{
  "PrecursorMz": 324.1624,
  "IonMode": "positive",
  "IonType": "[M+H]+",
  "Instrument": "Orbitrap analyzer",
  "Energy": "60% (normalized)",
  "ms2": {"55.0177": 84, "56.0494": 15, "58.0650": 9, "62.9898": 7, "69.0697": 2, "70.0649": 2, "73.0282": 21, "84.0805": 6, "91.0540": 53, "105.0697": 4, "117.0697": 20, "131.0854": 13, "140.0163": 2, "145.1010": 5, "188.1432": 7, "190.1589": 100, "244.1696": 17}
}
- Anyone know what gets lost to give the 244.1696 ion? CH4O2S
- Which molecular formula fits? C17H25NO3S
- What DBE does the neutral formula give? 6
- Give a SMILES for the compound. CS(=O)(=O)CCC(=O)N1CCC(CCc2ccccc2)CC1
